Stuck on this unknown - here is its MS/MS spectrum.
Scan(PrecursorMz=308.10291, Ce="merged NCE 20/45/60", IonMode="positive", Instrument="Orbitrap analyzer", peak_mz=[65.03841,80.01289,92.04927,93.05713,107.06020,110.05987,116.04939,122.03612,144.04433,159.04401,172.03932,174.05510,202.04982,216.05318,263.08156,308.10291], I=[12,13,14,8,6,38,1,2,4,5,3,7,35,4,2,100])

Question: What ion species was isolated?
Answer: [M+H]+
Question: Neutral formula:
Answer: C17H13N3O3
Question: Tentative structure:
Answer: O=c1ccc(-c2ccc3c(c2)OCO3)nn1Cc1cccnc1
